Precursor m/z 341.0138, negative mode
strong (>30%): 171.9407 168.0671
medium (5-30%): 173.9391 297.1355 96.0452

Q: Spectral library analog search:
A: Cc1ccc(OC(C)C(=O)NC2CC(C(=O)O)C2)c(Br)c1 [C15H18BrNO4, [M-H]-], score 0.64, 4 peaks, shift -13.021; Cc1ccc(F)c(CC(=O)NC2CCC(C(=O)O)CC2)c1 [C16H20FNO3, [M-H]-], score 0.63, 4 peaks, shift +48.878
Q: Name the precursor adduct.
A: [M-H]-
Q: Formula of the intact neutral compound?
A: C13H15BrN2O4
Q: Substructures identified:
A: carboxylic acid; amide; pyridine; pyrrolidine; aryl bromide
Q: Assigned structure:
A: O=C(O)C1CCCN1C(=O)CCn1cc(Br)ccc1=O
Q: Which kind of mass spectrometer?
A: Bruker timsTOF Pro 2
Q: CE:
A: 20 eV
Q: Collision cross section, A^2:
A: 251.5
